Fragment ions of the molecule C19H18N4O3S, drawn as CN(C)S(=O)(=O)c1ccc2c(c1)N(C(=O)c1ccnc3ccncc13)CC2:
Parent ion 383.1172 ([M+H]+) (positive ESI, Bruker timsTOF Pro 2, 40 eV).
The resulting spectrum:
strong (>30%): 247.0872
medium (5-30%): 157.0402 [C9H5N2O+] 274.0978 [C17H12N3O+] 275.1052 129.0450 [C8H5N2+] 383.1176 [C19H19N4O3S+] 159.0556 [C9H7N2O+] 130.0528 [C8H6N2+]
weak (<5%): 246.1014 [C16H12N3+] 304.0549 340.0759 [C17H14N3O3S+] 175.0503
CCS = 186.2
